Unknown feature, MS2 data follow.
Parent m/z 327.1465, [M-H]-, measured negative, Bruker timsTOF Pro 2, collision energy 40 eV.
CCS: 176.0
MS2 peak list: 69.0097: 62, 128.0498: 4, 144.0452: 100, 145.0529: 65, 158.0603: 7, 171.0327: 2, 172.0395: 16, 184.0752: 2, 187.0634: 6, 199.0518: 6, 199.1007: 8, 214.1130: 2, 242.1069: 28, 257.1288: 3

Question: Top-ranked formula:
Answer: C17H20N4O3
Question: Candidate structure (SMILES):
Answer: c1nc(C(NC(=O)Cc2c[nH]c3ccc(OC)cc23)C(C)C)no1
